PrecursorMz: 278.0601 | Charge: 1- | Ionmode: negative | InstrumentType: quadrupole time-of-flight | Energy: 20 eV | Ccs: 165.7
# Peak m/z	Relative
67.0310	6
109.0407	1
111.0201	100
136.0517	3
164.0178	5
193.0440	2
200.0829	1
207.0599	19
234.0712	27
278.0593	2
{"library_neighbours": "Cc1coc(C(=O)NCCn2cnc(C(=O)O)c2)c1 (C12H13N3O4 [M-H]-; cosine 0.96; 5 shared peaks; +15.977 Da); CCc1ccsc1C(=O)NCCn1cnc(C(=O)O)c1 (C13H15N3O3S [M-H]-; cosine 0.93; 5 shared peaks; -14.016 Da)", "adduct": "[M-H]-", "neutral_mass": "279.0678", "formula": "C12H13N3O3S", "precursor_ion": "C12H12N3O3S-", "fragments": "234.0712 C11H12N3OS-, 136.0517 C6H6N3O-, 111.0201 C4H3N2O2-, 67.0310 C3H3N2-", "smiles": "Cc1csc(C(=O)NCCn2cnc(C(=O)O)c2)c1"}
